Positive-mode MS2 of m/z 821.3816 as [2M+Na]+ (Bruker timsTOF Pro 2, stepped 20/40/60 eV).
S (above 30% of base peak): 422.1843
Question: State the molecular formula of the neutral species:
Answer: C22H26FN3O3
Question: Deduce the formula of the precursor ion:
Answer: C44H52F2N6NaO6+
